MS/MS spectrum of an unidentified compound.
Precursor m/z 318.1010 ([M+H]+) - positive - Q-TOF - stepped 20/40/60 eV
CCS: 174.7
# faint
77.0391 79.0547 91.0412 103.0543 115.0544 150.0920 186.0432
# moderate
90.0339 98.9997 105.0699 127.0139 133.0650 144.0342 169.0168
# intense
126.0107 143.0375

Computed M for [M+H]+: 318.1010 - 1.0073 = 317.0937
55 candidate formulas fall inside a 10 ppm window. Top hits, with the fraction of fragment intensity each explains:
C11H13F2N5O4 +0.5 ppm, 100%
C16H16ClN3O2 +2.0 ppm, 100%
C15H16N3O3P +2.5 ppm, 100%
C14H15N5O2S -2.9 ppm, 100%
Coverage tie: C16H16ClN3O2 and C11H13F2N5O4. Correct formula C16H16ClN3O2, mass error +2.0 ppm, RDBE 10.
Assign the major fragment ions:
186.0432 C7H9ClN3O+, loss of C9H8O
169.0168 C7H6ClN2O+, loss of C9H11NO
143.0375 C6H8ClN2+, loss of C10H9NO2
133.0650 C9H9O+, loss of C7H8ClN3O
126.0107 C6H5ClN+, loss of C10H12N2O2
115.0544 C9H7+, loss of C7H10ClN3O2
105.0699 C8H9+, loss of C8H8ClN3O2
90.0339 C6H4N+, loss of C10H13ClN2O2
79.0547 C6H7+, loss of C10H10ClN3O2
Here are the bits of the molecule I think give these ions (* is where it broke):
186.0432 *NC(=O)NCc1ccc(Cl)cn1
169.0168 *C(=O)NCc1ccc(Cl)cn1
143.0375 *NCc1ccc(Cl)cn1
133.0650 *C1c2ccccc2CC1O
Formula C16H16ClN3O2 - structure O=C(NCc1ccc(Cl)cn1)NC1c2ccccc2CC1O.
